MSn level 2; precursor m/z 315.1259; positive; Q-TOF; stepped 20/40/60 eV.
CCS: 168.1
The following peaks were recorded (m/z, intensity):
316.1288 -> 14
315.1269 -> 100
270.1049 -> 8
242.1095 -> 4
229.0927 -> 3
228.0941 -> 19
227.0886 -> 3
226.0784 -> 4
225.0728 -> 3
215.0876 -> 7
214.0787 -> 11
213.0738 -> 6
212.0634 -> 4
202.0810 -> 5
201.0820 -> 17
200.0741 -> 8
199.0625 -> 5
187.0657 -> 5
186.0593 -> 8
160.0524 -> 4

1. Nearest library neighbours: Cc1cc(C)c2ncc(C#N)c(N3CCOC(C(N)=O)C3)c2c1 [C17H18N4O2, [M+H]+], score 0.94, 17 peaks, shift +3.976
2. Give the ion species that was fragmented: [M+H]+
3. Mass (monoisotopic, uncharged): 314.1179
4. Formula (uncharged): C16H15FN4O2
5. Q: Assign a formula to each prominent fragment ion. 270.1049 C15H13FN3O+, 228.0941 C13H11FN3+, 214.0787 C12H9FN3+, 201.0820 C12H10FN2+, 200.0741 C12H9FN2+
6. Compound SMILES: Cc1cc(F)cc2c(N3CCOC(C(N)=O)C3)c(C#N)cnc12
